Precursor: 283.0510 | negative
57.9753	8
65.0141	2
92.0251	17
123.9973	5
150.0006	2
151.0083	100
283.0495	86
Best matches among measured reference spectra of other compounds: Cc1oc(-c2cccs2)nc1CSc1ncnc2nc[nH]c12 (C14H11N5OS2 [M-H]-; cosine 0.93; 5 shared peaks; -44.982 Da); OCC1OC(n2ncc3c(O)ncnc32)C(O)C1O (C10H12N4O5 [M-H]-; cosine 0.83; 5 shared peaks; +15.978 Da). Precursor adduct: [M-H]-. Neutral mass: 284.0579. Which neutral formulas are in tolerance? C10H12N4O4S (+1.2 ppm), C10H10ClFN6O (-2.1 ppm), C11H13F4O2P (-2.3 ppm), C11H8N8S (-3.5 ppm), C11H5FN8O (+4.4 ppm); 23 CHNOPSFCl formulas within 5 ppm. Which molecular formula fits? C10H12N4O4S. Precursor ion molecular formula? C10H11N4O4S-. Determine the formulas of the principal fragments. 151.0083 C5H3N4S-. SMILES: OCC1OC(n2cnc3c(=S)nc[nH]c32)C(O)C1O. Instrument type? Orbitrap ID-X. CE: NCE 20/45/60 merged.
